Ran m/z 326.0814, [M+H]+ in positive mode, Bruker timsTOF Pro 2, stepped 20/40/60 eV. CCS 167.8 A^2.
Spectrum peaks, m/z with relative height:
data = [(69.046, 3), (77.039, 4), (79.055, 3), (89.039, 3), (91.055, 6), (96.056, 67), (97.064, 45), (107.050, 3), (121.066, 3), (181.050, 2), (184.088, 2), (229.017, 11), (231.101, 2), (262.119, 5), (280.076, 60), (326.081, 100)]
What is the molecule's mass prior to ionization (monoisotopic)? 325.0732
PRECURSOR_FORMULA: C13H16N3O5S+
Product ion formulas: 280.076 C12H14N3O3S+, 229.017 C9H9O5S+, 96.056 C4H6N3+, 91.055 C7H7+, 77.039 C6H5+
Composition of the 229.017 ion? C9H9O5S+
What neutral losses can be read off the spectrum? CH2O2 (formic acid (or H2O + CO)) to 280.076
Are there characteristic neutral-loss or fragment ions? 121.066 = methoxybenzyl, 107.050 = hydroxybenzyl, 91.055 = benzyl/tropylium, 77.039 = phenyl
Composition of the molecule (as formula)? C13H15N3O5S
RDB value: 8
Groups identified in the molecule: carboxylic acid; methoxy; aniline nitrogen; sulfonamide; benzene ring; pyrazole
Proposed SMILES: COc1ccc(CC(=O)O)cc1S(=O)(=O)Nc1cnn(C)c1
